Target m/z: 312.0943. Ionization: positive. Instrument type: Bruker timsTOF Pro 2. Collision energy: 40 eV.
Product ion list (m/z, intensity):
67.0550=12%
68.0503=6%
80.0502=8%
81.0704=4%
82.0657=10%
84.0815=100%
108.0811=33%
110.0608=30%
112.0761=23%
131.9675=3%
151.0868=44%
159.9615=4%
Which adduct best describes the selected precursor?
[M+H]+
Monoisotopic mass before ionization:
311.0859
Can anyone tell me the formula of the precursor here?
C14H19ClN3OS+
Annotate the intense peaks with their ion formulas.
151.0868 C8H11N2O+; 112.0761 C6H10NO+; 110.0608 C6H8NO+; 108.0811 C7H10N+; 84.0815 C5H10N+
Fragment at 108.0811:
C7H10N+
Identify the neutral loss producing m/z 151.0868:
C6H8ClNS
Structurally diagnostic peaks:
84.0815 = tetrahydropyridinium (piperidine type)
Neutral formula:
C14H18ClN3OS
RDBE:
7
What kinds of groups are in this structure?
tertiary amine, urea, piperidine, thiophene, aryl chloride
Structural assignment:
O=C(Nc1ccsc1Cl)N1CCC(N2CC=CC2)CC1
